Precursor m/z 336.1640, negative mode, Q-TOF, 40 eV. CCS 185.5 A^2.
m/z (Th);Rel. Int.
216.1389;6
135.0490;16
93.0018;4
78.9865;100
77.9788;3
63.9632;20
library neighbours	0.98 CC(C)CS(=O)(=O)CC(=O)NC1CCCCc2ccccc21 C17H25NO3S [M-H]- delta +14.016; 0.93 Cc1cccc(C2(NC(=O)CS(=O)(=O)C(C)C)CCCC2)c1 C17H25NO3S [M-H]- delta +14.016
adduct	[M-H]-
neutral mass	337.1712
candidate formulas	C18H27NO3S (+0.3 ppm), C8H23ClF3N9 (-1.3 ppm), C13H22F3N5O2 (-3.8 ppm), C16H24FN5S (-7.0 ppm); 30 CHNOPSFCl formulas within 10 ppm
formula	C18H27NO3S
fragments	135.0490 C5H11O2S-; 78.9865 CH3O2S-; 63.9632 O2S-
name	N-(2-benzylcyclopentyl)-2-(2-methylpropanesulfonyl)acetamide
smiles	CC(C)CS(=O)(=O)CC(=O)NC1CCCC1Cc1ccccc1
